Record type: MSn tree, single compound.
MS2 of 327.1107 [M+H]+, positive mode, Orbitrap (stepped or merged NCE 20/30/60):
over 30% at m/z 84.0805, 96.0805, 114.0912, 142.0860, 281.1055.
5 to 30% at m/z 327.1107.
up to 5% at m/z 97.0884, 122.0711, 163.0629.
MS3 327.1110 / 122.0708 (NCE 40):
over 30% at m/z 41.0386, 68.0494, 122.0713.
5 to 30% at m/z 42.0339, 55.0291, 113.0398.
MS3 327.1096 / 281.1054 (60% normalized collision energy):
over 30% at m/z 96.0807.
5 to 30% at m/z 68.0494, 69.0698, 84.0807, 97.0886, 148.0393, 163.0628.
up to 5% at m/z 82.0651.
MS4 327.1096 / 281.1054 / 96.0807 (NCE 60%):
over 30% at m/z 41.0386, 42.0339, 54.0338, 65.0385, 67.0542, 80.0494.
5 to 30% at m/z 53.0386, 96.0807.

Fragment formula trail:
C15H20ClN2O4+, minus CH2O2 gives C14H18ClN2O2+, minus C8H8ClNO2 gives C6H10N+
Give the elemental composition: C15H19ClN2O4. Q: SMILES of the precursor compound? COc1ccc(NC(=O)CN2CCCC2(C)C(=O)O)cc1Cl.
